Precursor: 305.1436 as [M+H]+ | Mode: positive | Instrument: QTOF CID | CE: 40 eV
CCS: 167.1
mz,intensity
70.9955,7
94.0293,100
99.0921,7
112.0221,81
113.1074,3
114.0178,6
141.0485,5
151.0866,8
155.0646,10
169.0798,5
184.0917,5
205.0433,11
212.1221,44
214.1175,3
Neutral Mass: 304.1358
Candidate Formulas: C10H23F2N2O4P (-0.1 ppm), C15H20N4OS (+1.8 ppm), C17H21ClN2O (+6.8 ppm); 31 CHNOPSFCl formulas within 10 ppm
Formula: C15H20N4OS
Precursor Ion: C15H21N4OS+
Fragments: 212.1221 C10H18N3S+, 112.0221 C5H6NS+, 94.0293 C5H4NO+
Smiles: Cc1nc(CN2CCCN(C(=O)c3cc[nH]c3)CC2)cs1
